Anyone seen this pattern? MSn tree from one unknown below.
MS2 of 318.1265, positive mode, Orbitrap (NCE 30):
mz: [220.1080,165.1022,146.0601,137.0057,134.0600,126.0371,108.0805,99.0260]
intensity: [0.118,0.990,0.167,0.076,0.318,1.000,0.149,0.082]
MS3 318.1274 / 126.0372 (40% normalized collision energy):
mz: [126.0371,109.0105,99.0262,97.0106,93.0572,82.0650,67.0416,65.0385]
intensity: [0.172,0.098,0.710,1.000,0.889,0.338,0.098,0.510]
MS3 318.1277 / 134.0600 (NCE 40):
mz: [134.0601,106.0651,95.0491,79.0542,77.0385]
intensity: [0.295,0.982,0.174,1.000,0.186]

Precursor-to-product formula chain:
C16H20N3O2S+, minus C10H12N2O2 gives C6H8NS+
C16H20N3O2S+, minus C8H12N2OS gives C8H8NO+
1. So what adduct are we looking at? [M+H]+
2. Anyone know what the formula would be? C16H19N3O2S
3. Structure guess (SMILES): CNC(=O)c1ccc(NC(=O)C(N)Cc2cccs2)c(C)c1
